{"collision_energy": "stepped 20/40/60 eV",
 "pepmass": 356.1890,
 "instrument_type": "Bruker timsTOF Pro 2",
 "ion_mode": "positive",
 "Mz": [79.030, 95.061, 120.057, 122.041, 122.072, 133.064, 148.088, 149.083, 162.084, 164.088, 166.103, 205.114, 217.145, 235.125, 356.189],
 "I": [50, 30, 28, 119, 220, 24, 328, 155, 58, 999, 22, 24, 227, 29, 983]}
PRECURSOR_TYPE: [M+H]+. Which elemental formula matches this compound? C19H22FN5O. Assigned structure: O=C1C(N2CCN(c3cnccn3)CC2)CCCN1c1ccccc1F.
